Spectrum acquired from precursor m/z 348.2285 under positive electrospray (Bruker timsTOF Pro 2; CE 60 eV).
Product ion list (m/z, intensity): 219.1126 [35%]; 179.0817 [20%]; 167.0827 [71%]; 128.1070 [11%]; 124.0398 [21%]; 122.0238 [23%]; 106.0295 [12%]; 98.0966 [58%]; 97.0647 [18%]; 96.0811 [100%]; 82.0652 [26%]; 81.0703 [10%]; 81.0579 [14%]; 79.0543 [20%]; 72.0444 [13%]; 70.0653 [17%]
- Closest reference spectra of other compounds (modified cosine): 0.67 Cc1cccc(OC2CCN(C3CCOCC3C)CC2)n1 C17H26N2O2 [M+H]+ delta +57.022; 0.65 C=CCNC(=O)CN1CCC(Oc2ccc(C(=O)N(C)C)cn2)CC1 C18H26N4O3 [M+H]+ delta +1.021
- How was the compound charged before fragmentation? [M+H]+
- Candidate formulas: C19H29N3O3 (+1.0 ppm), C12H29N9OS (-1.0 ppm), C16H30FN3O4 (-2.3 ppm), C12H26FN9O2 (+5.4 ppm), C19H32ClF2N (+6.0 ppm); 18 CHNOPSFCl formulas within 10 ppm
- Give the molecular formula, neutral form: C19H29N3O3
- Major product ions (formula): 219.1126 C12H15N2O2+, 179.0817 C9H11N2O2+, 167.0827 C8H11N2O2+, 124.0398 C6H6NO2+, 122.0238 C6H4NO2+, 98.0966 C6H12N+, 96.0811 C6H10N+, 82.0652 C5H8N+
- Top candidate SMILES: CC1OCCC1CN1CCC(Oc2ccc(C(=O)N(C)C)cn2)CC1
- Name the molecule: N,N-dimethyl-6-({1-[(2-methyloxolan-3-yl)methyl]piperidin-4-yl}oxy)pyridine-3-carboxamide
